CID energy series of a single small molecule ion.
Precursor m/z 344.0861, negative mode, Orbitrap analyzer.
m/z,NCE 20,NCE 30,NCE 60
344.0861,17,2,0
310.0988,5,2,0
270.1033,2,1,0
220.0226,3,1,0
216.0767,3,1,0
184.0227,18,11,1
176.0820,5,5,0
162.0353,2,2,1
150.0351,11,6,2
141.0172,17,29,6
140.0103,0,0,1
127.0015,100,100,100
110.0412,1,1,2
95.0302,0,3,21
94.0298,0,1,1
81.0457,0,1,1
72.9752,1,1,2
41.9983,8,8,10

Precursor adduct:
[M-H]-
Main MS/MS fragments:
141.0172 C7H6FS-, 127.0015 C6H4FS-, 95.0302 C6H4F-, 41.9983 CNO-
What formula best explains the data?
C17H16FN3O2S
Deduced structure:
Cn1nccc1-c1ccc(CNC(=O)CSc2ccc(F)cc2)o1
